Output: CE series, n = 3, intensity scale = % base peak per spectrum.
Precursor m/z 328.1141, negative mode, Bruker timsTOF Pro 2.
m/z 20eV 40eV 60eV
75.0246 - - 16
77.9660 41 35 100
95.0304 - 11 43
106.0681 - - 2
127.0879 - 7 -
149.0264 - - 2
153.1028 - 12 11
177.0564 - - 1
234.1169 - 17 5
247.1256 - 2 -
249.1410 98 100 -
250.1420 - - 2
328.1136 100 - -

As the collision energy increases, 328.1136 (C14H19FN3O3S-) gives way to 77.9660 (NO2S-) as the dominant ion.
adduct: [M-H]-
formula: C14H20FN3O3S
smiles: c1ccc(C(C)NC(=O)C2CCN(S(N)(=O)=O)CC2)cc1F
